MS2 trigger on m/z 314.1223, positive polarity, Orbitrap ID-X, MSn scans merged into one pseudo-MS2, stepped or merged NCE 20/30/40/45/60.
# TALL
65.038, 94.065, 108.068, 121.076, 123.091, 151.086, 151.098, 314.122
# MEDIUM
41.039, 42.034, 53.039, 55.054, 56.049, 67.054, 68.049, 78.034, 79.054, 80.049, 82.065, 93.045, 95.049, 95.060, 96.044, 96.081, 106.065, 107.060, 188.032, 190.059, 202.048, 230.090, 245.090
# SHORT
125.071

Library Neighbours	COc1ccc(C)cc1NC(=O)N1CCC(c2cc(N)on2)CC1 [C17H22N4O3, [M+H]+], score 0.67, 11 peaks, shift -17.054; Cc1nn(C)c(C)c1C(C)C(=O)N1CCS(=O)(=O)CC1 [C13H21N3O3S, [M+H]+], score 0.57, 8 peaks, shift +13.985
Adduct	[M+H]+
Neutral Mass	313.1150
Formula	C13H14F3N5O
Smiles	FC(F)(F)c1cccc(OC2CN(CCn3ccnn3)C2)n1
